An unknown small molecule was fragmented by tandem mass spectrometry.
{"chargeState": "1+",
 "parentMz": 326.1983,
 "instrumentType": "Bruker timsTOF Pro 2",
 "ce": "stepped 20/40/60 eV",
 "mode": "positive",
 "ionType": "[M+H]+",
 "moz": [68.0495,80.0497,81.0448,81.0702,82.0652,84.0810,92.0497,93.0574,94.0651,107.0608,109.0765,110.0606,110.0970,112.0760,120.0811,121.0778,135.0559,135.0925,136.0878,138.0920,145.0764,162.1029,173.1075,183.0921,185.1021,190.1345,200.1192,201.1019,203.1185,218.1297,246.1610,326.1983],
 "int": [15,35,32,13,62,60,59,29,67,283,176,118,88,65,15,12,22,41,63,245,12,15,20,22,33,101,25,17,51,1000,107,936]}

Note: [M+H]+ assumed; M = 326.1983 - 1.0073 = 325.1910 Da.
Searched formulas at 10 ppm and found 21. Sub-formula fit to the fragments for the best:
C15H24FN5O2 -1.2 ppm, 97%
C18H23N5O +2.3 ppm, 98%
C16H28N3O2P -2.7 ppm, 97%
Tied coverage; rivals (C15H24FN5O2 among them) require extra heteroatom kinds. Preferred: C18H23N5O, +2.3 ppm, RDBE 10.
Given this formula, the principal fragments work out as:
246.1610 C14H20N3O+, loss of C4H4N2
218.1297 C12H16N3O+, loss of C6H8N2
190.1345 C11H16N3+, loss of C7H8N2O
138.0920 C8H12NO+, loss of C10H12N4
110.0606 C6H8NO+, loss of C12H16N4
109.0765 C6H9N2+, loss of C12H15N3O
107.0608 C6H7N2+, loss of C12H17N3O
Fragment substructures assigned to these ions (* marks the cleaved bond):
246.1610 *C(C)N1CCC(C(=O)Nc2ccc(C)cn2)CC1
190.1345 *C1CCN(C(C)c2ncccn2)CC1
138.0920 *C(=O)C1CCN(C(*)C)CC1
110.0606 *C(=O)C1CCN(*)CC1
These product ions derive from Cc1ccc(NC(=O)C2CCN(C(C)c3ncccn3)CC2)nc1, molecular formula C18H23N5O.
